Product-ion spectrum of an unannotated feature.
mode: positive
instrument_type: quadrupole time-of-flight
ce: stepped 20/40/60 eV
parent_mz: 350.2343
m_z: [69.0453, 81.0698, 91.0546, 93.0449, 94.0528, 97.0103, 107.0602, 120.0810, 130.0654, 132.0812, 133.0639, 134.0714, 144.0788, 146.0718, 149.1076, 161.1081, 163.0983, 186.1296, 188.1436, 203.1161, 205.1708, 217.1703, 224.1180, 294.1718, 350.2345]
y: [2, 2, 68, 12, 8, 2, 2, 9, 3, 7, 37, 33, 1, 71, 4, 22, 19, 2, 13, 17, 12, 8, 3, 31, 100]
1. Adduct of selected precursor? [M+H]+
2. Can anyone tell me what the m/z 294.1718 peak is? C17H20N5+
3. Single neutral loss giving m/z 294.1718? C4H8
4. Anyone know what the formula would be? C21H27N5
5. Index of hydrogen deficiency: 11
6. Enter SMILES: CC1(C)CC(NCCc2nnc3ccccn23)CN1Cc1ccccc1
7. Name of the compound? 1-benzyl-5,5-dimethyl-N-(2-{[1,2,4]triazolo[4,3-a]pyridin-3-yl}ethyl)pyrrolidin-3-amine
